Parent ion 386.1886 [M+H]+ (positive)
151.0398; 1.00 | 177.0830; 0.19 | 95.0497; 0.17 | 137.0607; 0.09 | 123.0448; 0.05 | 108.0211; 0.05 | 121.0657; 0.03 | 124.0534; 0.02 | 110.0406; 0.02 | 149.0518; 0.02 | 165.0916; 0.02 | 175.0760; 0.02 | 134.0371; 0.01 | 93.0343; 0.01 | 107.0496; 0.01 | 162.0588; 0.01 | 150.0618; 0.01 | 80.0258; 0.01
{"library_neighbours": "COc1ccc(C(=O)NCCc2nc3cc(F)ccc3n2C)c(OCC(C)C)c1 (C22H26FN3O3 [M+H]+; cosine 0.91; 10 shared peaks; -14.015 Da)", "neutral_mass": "385.1802", "candidate_formulas": "C12H27N5O9 (+1.2 ppm), C21H24FN3O3 (+3.0 ppm), C17H27N3O7 (-9.3 ppm); 73 CHNOPSFCl formulas within 10 ppm", "formula": "C21H24FN3O3", "fragments": "177.0830 C10H10FN2+, 151.0398 C8H7O3+", "rdbe": "11", "smiles": "CCCOc1cc(OC)ccc1C(=O)NCCc1nc2cc(F)ccc2n1C", "instrument": "Bruker timsTOF Pro 2", "collision_energy": "60 eV", "ccs": "197.8"}
